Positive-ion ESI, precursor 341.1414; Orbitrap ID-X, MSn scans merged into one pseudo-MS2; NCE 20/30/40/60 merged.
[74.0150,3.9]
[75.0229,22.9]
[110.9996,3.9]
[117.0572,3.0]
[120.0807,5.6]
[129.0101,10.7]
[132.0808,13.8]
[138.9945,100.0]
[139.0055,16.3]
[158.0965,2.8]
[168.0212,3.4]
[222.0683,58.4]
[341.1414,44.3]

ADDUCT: [M+H]+
CANDIDATE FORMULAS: C15H26F2O2S2 (-0.3 ppm), C20H21ClN2O (-0.3 ppm), C12H25ClN4O3S (+1.6 ppm), C15H18F2N4O3 (-1.7 ppm), C13H18ClFN8 (+4.2 ppm); 29 CHNOPSFCl formulas within 5 ppm
FORMULA: C20H21ClN2O
FRAGMENTS: 222.0683 C12H13ClNO+; 168.0212 C8H7ClNO+; 138.9945 C7H4ClO+; 132.0808 C9H10N+; 120.0807 C8H10N+; 110.9996 C6H4Cl+; 75.0229 C6H3+; 74.0150 C6H2+
SMILES: C1CN(C2CCN(C(=O)c3cccc(Cl)c3)CC2)c2ccccc21
NAME: 1-[1-(3-CHLOROBENZOYL)PIPERIDIN-4-YL]-2,3-DIHYDRO-1H-INDOLE
